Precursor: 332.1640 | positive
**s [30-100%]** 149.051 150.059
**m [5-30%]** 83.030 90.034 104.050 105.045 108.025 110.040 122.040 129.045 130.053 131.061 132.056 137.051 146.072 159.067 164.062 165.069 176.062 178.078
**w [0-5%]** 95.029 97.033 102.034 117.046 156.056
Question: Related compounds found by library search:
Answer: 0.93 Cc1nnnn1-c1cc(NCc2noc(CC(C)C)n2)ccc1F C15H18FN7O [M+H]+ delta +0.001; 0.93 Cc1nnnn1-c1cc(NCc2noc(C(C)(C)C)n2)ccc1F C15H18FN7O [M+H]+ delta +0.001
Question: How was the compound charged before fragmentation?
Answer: [M+H]+
Question: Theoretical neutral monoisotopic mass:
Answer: 331.1557
Question: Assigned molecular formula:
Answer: C15H18FN7O
Question: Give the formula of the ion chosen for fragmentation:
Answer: C15H19FN7O+
Question: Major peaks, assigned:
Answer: 178.078 C9H9FN3+, 122.040 C7H5FN+, 110.040 C6H5FN+, 108.025 C6H3FN+, 90.034 C6H4N+
Question: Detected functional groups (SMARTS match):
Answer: aniline nitrogen; benzene ring; aryl fluoride
Question: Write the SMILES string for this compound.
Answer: CCCCc1nc(CNc2ccc(F)c(-n3nnnc3C)c2)no1
Question: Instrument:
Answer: Bruker timsTOF Pro 2
Question: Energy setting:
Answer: 60 eV
Question: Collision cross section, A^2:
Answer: 182.9
